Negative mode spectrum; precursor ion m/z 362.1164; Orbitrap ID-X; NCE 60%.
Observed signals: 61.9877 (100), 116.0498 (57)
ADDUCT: [M+Cl]-
CANDIDATE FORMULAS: C19H21NO4 (-0.2 ppm), C12H21N7O2S (-2.3 ppm), C13H22N5O3P (+3.0 ppm), C13H30NO2PS2 (+4.4 ppm); 20 CHNOPSFCl formulas within 5 ppm
FORMULA: C19H21NO4
